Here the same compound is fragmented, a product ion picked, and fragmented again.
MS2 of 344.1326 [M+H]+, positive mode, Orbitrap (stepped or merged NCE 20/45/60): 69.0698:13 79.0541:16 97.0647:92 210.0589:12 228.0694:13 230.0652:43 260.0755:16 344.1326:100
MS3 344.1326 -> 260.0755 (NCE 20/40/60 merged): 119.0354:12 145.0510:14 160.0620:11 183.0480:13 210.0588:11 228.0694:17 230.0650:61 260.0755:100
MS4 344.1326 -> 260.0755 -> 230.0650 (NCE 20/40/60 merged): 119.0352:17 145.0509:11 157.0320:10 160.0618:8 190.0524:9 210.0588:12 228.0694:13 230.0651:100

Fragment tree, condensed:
C14H17F3N5O2+ -(C5H8O)-> C9H9F3N5O+ -(CH2O)-> C8H7F3N5+
Question: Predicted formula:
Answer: C14H16F3N5O2
Question: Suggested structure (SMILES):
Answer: FC(F)(F)c1nc(N2CCOC3(CCCOC3)C2)c2[nH]cnc2n1
